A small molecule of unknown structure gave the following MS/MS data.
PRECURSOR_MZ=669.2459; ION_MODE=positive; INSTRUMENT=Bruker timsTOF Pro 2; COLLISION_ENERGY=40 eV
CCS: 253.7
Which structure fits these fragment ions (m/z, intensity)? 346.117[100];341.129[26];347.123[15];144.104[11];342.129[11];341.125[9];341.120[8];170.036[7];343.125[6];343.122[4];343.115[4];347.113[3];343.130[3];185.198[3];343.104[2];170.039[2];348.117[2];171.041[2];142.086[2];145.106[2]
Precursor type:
[2M+Na]+
Mass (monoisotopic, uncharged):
323.1270
Formula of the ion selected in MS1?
C36H34N6NaO6+
Which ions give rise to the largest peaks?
346.117 C18H17N3NaO3+
Assign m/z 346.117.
C18H17N3NaO3+
Formula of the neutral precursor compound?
C18H17N3O3
Annotated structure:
COc1cccc(C(=O)NCCc2coc(-c3ccccc3)n2)n1
